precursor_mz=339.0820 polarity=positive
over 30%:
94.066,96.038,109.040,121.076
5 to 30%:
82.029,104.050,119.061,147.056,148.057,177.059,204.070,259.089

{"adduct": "[M+H]+", "neutral_mass": "338.0737", "candidate_formulas": "C15H15FN2O4S (+3.2 ppm), C9H15ClF4N4O3 (-6.4 ppm), C12H19FN2O4S2 (-6.8 ppm); 112 CHNOPSFCl formulas within 10 ppm", "formula": "C15H15FN2O4S", "precursor_ion": "C15H16FN2O4S+", "fragments": "121.076 C7H9N2+; 96.038 C6H5F+", "smiles": "O=S(C)(=O)C(C)C(=O)Nc1ccc(Oc2ccc(F)cc2)nc1", "instrument": "Bruker timsTOF Pro 2", "collision_energy": "60 eV", "ccs": "181.0"}
